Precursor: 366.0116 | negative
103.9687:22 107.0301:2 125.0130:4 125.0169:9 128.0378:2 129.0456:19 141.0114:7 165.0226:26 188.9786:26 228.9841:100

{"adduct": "[M-H]-", "neutral_mass": "367.0194", "candidate_formulas": "C14H13Cl2F2NO4 (-0.3 ppm), C15H11ClFN3O3S (-1.3 ppm), C12H18Cl2F3NS2 (-5.7 ppm), C10H9Cl2F2N7O2 (+7.1 ppm); 148 CHNOPSFCl formulas within 10 ppm", "formula": "C15H11ClFN3O3S", "fragments": "188.9786 C7H6ClO2S-, 129.0456 C8H5N2-", "smiles": "Fc1ccc(-c2nnc(NS(=O)(=O)c3ccc(C)c(Cl)c3)o2)cc1", "instrument": "Bruker timsTOF Pro 2", "collision_energy": "60 eV", "ccs": "181.8"}
